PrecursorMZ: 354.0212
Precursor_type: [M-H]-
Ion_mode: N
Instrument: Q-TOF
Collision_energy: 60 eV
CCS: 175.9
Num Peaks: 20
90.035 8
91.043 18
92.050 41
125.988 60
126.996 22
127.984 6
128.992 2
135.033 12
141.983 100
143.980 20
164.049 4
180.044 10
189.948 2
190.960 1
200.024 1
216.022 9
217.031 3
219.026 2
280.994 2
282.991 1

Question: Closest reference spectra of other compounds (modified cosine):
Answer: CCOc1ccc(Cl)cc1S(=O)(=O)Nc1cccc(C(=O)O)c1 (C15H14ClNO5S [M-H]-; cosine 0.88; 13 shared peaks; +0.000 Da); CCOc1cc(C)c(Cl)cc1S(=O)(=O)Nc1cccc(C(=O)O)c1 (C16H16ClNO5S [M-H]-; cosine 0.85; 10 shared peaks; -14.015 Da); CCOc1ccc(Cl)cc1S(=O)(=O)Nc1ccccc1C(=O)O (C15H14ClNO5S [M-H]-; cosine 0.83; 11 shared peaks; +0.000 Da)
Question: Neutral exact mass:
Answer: 355.0281
Question: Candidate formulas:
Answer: C15H14ClNO5S (+1.0 ppm), C8H20Cl2N3O4PS (-1.2 ppm), C10H17ClF3NO3S2 (-1.6 ppm), C10H8F3N3O8 (+6.0 ppm); 132 CHNOPSFCl formulas within 10 ppm
Question: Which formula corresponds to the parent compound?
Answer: C15H14ClNO5S
Question: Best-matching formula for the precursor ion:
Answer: C15H13ClNO5S-
Question: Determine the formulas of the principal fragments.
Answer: 126.996 C6H4ClO-; 92.050 C6H6N-; 91.043 C6H5N-
Question: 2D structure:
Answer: N(c1ccc(C(=O)O)cc1)S(=O)(=O)c1cc(Cl)ccc1OCC
Question: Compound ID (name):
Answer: 4-(5-chloro-2-ethoxybenzenesulfonamido)benzoic acid
